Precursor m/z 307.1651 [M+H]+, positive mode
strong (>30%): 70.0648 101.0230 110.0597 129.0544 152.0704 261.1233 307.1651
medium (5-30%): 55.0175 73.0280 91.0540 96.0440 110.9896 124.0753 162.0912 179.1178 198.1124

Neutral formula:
C16H22N2O4
For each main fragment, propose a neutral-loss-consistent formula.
261.1233 C14H17N2O3+; 152.0704 C8H10NO2+; 70.0648 C4H8N+
Which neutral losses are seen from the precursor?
C2H6O (ethanol) to 261.1233
Peaks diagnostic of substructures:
70.0648 = pyrrolinium (proline/pyrrolidine immonium)
SMILES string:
C(CC(=O)N1CCC(Oc2ccc(C)cn2)C1)C(=O)OCC
Which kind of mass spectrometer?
Orbitrap ID-X
CE:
stepped or merged NCE 20/30/60
